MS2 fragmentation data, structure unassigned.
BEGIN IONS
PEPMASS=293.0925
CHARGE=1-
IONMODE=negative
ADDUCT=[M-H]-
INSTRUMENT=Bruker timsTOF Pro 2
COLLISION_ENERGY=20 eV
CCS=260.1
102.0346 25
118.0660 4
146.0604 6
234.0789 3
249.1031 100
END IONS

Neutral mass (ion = [M-H]-): 293.0925 + 1.0073 = 294.0998 Da.
Neutral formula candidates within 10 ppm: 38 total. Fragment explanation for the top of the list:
C11H15N6O2P +1.2 ppm, 100%
C17H14N2O3 -2.3 ppm, 100%
C10H11FN8O2 +3.0 ppm, 100%
C14H15FN2O4 -6.2 ppm, 100%
Tied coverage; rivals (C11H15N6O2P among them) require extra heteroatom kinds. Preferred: C17H14N2O3, -2.3 ppm, RDBE 12.
Formulas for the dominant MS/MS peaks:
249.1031 C16H13N2O-, loss of carbon dioxide (CO2)
234.0789 C15H10N2O-, loss of C2H3O2
146.0604 C9H8NO-, loss of C8H5NO2
118.0660 C8H8N-, loss of C9H5NO3
102.0346 C7H4N-, loss of C10H9NO3
Compound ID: 2-[(3-cyanophenyl)formamido]-2-phenylpropanoic acid; molecular formula C17H14N2O3; SMILES CC(NC(=O)c1cccc(C#N)c1)(C(=O)O)c1ccccc1
